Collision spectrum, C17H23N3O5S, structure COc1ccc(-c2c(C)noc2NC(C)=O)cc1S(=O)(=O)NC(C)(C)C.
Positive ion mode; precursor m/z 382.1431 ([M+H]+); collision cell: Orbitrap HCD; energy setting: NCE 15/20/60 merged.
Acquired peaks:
130.0648 = 224; 132.0805 = 189; 158.0598 = 312 [C10H8NO+]; 159.0676 = 191 [C10H9NO+]; 162.0548 = 182; 184.0506 = 192; 267.0434 = 999 [C11H11N2O4S+]; 285.0542 = 320; 323.1060 = 412 [C15H19N2O4S+]; 326.0806 = 230 [C13H16N3O5S+]; 340.1324 = 348 [C15H22N3O4S+]; 382.1428 = 177 [C17H24N3O5S+]
